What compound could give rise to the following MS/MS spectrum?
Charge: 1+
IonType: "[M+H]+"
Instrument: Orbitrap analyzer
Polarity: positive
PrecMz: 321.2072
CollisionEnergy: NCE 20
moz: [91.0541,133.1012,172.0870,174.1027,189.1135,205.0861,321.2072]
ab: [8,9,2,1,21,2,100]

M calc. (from [M+H]+): 321.2072 - 1.0073 = 320.1999 Da
The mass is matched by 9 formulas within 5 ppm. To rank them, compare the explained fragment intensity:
C20H24N4 -0.5 ppm, 96%
C17H25FN4O -4.1 ppm, 96%
C19H28O4 +3.6 ppm, 42%
C10H22F2N10 +0.7 ppm, 39%
C12H28N6O2S +1.5 ppm, 4%
Candidate C20H24N4 preferred (-0.5 ppm, RDBE 11); candidates such as C17H25FN4O achieve the same coverage only with more heteroatom kinds.
Peak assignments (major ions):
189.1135 C10H13N4+, loss of C10H12
133.1012 C10H13+, loss of C10H12N4
91.0541 C7H7+, loss of C13H18N4; benzyl/tropylium
Portions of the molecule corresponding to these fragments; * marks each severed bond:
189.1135 *NCc1cccnc1-n1ccnc1C
133.1012 *C(c1ccccc1)C(C)C
91.0541 *C(*)c1ccccc1
The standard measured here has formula C20H24N4 and structure Cc1nccn1-c1ncccc1CNC(c1ccccc1)C(C)C.
Can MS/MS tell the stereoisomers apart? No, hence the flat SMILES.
